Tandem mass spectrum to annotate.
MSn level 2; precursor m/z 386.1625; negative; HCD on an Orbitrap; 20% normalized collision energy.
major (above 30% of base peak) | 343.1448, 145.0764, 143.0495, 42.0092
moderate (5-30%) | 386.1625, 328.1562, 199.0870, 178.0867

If [M-H]- is correct, the neutral compound is 386.1625 + 1.0073 = 387.1698 Da.
Accurate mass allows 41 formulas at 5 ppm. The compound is C22H21N5O2 (+0.6 ppm, 15 rings plus double bonds).
So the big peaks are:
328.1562 C20H18N5-, loss of C2H2O2
143.0495 C10H7O-, loss of C12H13N5O
Substructures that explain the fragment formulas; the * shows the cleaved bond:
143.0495 *Oc1ccc2ccccc2c1
Final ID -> Cc1ccc(-n2nnnc2CNC(=O)COc2ccc3ccccc3c2)cc1C | C22H21N5O2
